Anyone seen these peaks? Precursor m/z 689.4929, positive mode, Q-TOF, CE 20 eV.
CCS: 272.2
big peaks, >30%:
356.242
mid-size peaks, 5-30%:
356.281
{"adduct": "[2M+Na]+", "formula": "C18H31N5O", "precursor_ion": "C36H62N10NaO2+", "fragments": "356.242 C18H31N5NaO+"}
